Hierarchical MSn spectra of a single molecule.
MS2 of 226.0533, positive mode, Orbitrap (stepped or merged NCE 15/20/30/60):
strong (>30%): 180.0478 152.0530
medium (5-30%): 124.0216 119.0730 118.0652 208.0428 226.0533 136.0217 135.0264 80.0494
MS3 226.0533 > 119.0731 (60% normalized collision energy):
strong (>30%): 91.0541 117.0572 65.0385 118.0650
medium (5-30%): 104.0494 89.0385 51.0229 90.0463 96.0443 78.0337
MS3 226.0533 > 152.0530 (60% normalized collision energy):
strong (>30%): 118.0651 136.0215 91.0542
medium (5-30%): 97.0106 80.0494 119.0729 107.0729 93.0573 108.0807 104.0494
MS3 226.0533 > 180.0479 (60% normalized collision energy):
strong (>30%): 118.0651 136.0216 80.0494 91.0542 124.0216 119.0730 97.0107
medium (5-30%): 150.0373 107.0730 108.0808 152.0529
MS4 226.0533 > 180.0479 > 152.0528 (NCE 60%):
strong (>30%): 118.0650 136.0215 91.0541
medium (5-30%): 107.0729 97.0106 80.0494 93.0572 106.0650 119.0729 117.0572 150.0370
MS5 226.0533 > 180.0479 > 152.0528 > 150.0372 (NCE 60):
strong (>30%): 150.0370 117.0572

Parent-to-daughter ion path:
C10H12NO3S+ -(C2H2O3)-> C8H10NS+
C10H12NO3S+ -(CH2O2)-> C9H10NOS+ -(CO)-> C8H10NS+ -(H2)-> C8H8NS+
What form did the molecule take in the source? [M+H]+
Give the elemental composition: C10H11NO3S
Structure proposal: C1CC(=O)N(CC(=O)O)c2ccsc2C1
